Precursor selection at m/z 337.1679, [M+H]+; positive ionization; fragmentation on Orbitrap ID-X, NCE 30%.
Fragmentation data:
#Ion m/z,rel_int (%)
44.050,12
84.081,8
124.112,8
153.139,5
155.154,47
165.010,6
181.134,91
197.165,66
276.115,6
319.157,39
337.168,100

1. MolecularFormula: C18H25ClN2O2
2. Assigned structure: CN1CCCC1C1CCCN1C(=O)CC(O)c1ccc(Cl)cc1
